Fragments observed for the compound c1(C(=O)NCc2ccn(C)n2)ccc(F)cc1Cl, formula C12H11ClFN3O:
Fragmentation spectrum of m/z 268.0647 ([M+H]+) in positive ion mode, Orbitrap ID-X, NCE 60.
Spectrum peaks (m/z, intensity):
strong (>30%): 95.0599
medium (5-30%): 55.0414 156.9846 156.9965
weak (<5%): 42.0337 54.0336 68.0491 111.0237 147.0003
